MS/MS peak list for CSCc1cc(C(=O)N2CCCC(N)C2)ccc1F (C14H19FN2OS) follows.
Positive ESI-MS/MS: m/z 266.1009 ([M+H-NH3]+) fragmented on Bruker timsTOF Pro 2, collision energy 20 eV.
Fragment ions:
137.038 / 15; 149.041 / 2; 183.028 / 100; 218.096 / 11; 218.100 / 2; 218.103 / 2; 219.104 / 2; 266.104 / 23
